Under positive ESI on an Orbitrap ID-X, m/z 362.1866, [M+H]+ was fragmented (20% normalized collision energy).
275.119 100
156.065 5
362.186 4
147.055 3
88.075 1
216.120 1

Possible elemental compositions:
C14H24F5N3O2 (+1.3 ppm), C17H26F3N3S (-1.7 ppm), C19H24FN3O3 (-2.3 ppm), C21H28ClNO2 (-4.2 ppm), C9H28ClN9O2S (+5.0 ppm); 29 CHNOPSFCl formulas within 5 ppm
Formula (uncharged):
C19H24FN3O3
Formula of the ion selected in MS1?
C19H25FN3O3+
Neutral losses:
C4H9NO (morpholine) to 275.119
Present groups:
amide; tertiary amine; benzene ring; morpholine; aryl fluoride
Candidate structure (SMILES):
CCCc1nc(C(=O)NCC(c2ccc(F)cc2)N2CCOCC2)co1
